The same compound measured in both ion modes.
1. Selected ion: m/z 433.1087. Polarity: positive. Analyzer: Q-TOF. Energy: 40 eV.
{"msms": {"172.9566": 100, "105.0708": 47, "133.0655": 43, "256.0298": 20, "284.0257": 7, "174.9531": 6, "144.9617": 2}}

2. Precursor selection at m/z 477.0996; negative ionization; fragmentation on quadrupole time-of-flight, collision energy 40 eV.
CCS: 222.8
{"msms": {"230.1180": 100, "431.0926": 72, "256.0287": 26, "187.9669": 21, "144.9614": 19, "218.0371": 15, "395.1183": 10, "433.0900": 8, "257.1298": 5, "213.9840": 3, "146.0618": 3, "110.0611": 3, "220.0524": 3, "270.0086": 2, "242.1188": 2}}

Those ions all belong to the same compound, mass 432.1014 from 433.1087 as [M+H]+; 432.1014 from 477.0996 as [M+HCOO]-.
Predicted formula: C22H22Cl2N2O3
Annotated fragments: from the [M+H]+ precursor, 256.0298 C12H12Cl2NO+, 172.9566 C7H3Cl2O+, 133.0655 C9H9O+, 105.0708 C8H9+
Propose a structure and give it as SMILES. O=C(NCc1ccc2c(c1)COC2)C1CCCN(C(=O)c2ccc(Cl)c(Cl)c2)C1
Structure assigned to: 1-(3,4-dichlorobenzoyl)-N-[(1,3-dihydro-2-benzofuran-5-yl)methyl]piperidine-3-carboxamide
